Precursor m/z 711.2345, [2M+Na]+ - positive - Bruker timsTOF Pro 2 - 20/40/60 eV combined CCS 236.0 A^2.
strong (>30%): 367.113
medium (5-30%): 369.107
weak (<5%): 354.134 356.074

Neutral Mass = 344.1228
Formula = C15H24N2O3S2
Rdbe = 5
